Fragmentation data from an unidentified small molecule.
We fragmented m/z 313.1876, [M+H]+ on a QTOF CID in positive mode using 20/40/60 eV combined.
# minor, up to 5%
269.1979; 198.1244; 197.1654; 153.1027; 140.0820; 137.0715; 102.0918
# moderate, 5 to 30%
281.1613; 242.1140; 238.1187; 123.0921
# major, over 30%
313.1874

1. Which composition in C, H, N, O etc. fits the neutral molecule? C14H24N4O4
2. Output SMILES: n1c(C)oc(=O)n1CC(=O)N1CCN(CCOC)C(CC)C1
